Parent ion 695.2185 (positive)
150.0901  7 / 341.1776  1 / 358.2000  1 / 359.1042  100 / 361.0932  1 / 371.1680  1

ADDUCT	[2M+Na]+
FORMULA	C16H20N2O4S
FRAGMENTS	150.0901 C7H13NNaO+
SMILES	S1CC(=O)Nc2cc(C(=O)N(CCC(=O)O)CC(C)C)ccc21
NAME	3-[N-(2-methylpropyl)-1-(3-oxo-3,4-dihydro-2H-1,4-benzothiazin-6-yl)formamido]propanoic acid
INSTRUMENT	Bruker timsTOF Pro 2
COLLISION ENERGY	stepped 20/40/60 eV
CCS	253.0
